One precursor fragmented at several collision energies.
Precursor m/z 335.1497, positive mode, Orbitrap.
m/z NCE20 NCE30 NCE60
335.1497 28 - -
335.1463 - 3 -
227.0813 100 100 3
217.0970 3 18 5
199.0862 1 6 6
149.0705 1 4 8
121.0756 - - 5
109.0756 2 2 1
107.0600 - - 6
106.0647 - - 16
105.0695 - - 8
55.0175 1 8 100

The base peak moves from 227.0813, C13H11N2O2+, at the lowest energy to 55.0175, C3H3O+, at the highest.
Question: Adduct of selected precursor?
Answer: [M+H]+
Question: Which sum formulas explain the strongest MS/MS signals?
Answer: 227.0813 C13H11N2O2+, 55.0175 C3H3O+
Question: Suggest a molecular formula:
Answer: C19H18N4O2
Question: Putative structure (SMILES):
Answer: Cc1ccc(-c2cc(=O)n(CC(=O)NCc3ccncc3)cn2)cc1
